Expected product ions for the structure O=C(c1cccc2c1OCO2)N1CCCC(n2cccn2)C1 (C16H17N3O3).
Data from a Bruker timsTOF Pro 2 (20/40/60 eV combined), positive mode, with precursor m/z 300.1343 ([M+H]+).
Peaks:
65.0388:5 121.0289:5 149.0242:100 232.0974:23 300.1345:31
Ion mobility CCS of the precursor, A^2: 164.5
